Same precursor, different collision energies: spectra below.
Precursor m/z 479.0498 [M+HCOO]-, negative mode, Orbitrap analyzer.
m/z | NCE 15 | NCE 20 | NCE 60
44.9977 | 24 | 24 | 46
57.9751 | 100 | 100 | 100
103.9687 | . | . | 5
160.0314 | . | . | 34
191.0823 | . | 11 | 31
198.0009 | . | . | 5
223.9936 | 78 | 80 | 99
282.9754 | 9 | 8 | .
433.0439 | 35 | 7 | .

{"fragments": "433.0439 C18H14FN4O4S2-", "formula": "C18H15FN4O4S2", "smiles": "COc1ccc(CN(c2ncns2)S(=O)(=O)c2ccc(F)c(C#N)c2)c(OC)c1"}
